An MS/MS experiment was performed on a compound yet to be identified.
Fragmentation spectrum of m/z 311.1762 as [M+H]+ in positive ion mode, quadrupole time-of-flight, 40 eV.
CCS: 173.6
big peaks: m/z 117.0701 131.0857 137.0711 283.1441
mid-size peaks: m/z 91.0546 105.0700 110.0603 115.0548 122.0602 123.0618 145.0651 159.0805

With [M+H]+ as the ion type, we get M = 311.1762 - 1.0073 = 310.1689.
Note: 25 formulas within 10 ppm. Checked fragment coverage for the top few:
C12H22N8S +0.4 ppm, 67%
C19H22N2O2 +2.6 ppm, 96%
C14H23ClN6 +5.3 ppm, 89%
C12H19FN8O +7.5 ppm, 96%
Fragment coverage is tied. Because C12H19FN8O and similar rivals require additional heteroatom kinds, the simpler C19H22N2O2 is chosen (+2.6 ppm; RDBE 10).
Proposed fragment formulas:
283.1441 C17H19N2O2+, loss of ethylene (C2H4)
137.0711 C7H9N2O+, loss of C12H14O
131.0857 C10H11+, loss of C9H12N2O2
122.0602 C7H8NO+, loss of C12H15NO
117.0701 C9H9+, loss of C10H14N2O2
110.0603 C6H8NO+, loss of C13H15NO
91.0546 C7H7+, loss of C12H16N2O2; benzyl/tropylium
Structure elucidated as COc1cc(CNC(=O)C2(Cc3ccccc3)CCC2)ccn1; its formula is C19H22N2O2.
